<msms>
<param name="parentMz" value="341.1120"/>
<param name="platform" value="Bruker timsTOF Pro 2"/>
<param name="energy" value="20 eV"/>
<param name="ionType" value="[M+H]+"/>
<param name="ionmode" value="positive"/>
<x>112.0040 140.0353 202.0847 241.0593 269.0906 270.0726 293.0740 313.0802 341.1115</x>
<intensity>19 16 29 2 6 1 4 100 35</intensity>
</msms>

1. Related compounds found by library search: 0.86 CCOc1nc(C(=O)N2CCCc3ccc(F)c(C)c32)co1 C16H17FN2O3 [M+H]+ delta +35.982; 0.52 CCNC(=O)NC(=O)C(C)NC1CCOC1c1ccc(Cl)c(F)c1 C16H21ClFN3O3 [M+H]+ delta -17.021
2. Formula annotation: C16H15F3N2O3
3. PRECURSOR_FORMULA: C16H16F3N2O3+
4. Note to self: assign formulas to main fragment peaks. 313.0802 C14H12F3N2O3+, 202.0847 C10H11F3N+, 112.0040 C4H2NO3+
5. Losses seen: C2H4 (ethylene) to 313.0802
6. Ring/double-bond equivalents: 9
7. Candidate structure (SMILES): CCOc1nc(C(=O)N2CCCc3c2cccc3C(F)(F)F)co1
